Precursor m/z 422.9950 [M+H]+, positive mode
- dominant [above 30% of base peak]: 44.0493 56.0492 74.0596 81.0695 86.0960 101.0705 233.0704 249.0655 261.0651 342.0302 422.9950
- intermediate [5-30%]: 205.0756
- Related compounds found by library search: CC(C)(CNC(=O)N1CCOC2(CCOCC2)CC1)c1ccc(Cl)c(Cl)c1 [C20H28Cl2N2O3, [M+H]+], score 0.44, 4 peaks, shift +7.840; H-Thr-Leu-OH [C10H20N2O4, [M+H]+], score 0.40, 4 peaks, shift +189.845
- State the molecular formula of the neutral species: C16H10N2O8S2
- Compound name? Indigotindisulfonic acid
- Can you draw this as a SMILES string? c1cc2[nH]c(C3=Nc4ccc(S(=O)(=O)O)cc4C3=O)c(O)c2cc1S(=O)(=O)O
- Instrument: Orbitrap ID-X
- Which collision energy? stepped or merged NCE 20/45/60
